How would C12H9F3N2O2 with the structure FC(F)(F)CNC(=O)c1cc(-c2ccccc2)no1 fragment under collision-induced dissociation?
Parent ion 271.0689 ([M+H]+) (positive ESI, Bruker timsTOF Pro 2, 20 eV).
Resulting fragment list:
(103.055 : 10), (104.050 : 11), (105.034 : 2), (106.011 : 9) <C3H2F2NO+>, (110.021 : 4) <C3H3F3N+>, (116.050 : 12), (126.017 : 10) <C3H3F3NO+>, (144.045 : 25), (146.061 : 25), (168.027 : 10), (243.074 : 3) <C11H10F3N2O+>, (271.069 : 100) <C12H10F3N2O2+>
